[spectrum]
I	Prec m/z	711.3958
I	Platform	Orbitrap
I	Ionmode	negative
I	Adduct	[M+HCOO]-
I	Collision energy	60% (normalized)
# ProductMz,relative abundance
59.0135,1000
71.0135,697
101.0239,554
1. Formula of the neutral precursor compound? C36H58O11
2. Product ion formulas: 101.0239 C4H5O3-, 71.0135 C3H3O2-, 59.0135 C2H3O2-
3. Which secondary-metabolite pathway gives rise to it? Terpenoids > Triterpenoids
4. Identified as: 3-(Hexopyranosyloxy)-2,6,23-trihydroxyolean-12-en-28-oic acid
5. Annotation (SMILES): CC1(C)CCC2(C(=O)O)CCC3(C)C(=CCC4C5(C)CC(O)C(OC6OC(CO)C(O)C(O)C6O)C(C)(CO)C5C(O)CC43C)C2C1
6. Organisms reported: Planchonella obovata, Madhuca longifolia
